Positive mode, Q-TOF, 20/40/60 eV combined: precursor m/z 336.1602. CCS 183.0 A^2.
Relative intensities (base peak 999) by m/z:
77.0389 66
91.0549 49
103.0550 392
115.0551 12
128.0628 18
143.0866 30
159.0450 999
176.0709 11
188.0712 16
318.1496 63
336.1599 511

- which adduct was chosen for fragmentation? [M+H]+
- State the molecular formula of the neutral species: C21H21NO3
- What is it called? [1-(7-methyl-1-benzofuran-2-carbonyl)-3-phenylpyrrolidin-3-yl]methanol
- Identify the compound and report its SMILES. c1(C2(CO)CCN(C(=O)c3cc4cccc(C)c4o3)C2)ccccc1
